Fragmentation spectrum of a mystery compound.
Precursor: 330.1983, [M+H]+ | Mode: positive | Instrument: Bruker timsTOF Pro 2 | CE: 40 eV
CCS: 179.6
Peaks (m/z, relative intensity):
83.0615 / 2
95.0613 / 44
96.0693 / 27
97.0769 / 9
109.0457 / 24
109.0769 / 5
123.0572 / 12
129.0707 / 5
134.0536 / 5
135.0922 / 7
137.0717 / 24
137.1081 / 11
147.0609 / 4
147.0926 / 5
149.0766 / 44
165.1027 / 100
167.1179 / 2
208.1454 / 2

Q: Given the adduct [M+H]+, what is the neutral mass? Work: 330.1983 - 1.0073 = 329.1910 Da.
24 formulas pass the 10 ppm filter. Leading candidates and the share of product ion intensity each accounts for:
C16H25F2N3O2 -1.4 ppm, 97%
C19H24FN3O +2.1 ppm, 96%
C16H28FN3OS -8.2 ppm, 94%
Equally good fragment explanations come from C19H24FN3O and C16H25F2N3O2. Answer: C19H24FN3O, with +2.1 ppm error and RDBE 9.
Explaining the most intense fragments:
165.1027 C9H13N2O+, loss of C10H12FN
149.0766 C10H10F+, loss of C9H15N3O
137.0717 C7H9N2O+, loss of C12H16FN
135.0922 C8H11N2+, loss of C11H14FNO
134.0536 C9H7F+, loss of C10H18N3O
123.0572 C6H7N2O+, loss of C13H18FN
109.0457 C7H6F+, loss of C12H19N3O; fluorobenzyl
97.0769 C5H9N2+, loss of C14H16FNO
96.0693 C5H8N2+, loss of C14H17FNO
Candidate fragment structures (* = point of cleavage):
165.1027 *C1CCCOC1c1nccn1C
149.0766 *C1CC(c2ccc(F)cc2)C1
137.0717 *CCOC(*)c1nccn1C
134.0536 *CC(C*)c1ccc(F)cc1
Record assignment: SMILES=Cn1ccnc1C1OCCCC1NC1CC(c2ccc(F)cc2)C1; formula=C19H24FN3O
